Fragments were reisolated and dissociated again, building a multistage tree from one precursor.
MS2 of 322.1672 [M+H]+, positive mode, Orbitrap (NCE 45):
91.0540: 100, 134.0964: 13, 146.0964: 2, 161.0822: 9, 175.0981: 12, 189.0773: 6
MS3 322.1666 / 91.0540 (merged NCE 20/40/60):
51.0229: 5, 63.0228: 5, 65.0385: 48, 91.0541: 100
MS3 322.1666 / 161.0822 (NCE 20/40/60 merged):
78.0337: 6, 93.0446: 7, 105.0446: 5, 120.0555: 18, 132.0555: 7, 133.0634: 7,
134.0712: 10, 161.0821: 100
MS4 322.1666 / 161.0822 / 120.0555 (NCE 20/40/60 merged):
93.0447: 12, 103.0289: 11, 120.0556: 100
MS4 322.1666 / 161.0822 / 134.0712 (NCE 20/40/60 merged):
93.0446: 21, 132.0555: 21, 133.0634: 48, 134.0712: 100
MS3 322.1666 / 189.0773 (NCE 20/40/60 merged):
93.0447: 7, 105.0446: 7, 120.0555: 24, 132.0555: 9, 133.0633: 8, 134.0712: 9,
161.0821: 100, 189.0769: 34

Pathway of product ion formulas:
C18H20N5O+, minus C11H13N5O gives C7H7+
C18H20N5O+, minus C10H11NO gives C8H9N4+, minus C2H3N gives C6H6N3+
C18H20N5O+, minus C10H11NO gives C8H9N4+, minus CHN gives C7H8N3+
C18H20N5O+, minus C9H11N gives C9H9N4O+
- Best-fit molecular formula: C18H19N5O
- Output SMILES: Cn1c(N2CCN(Cc3ccccc3)C(=O)C2)nc2cccnc21
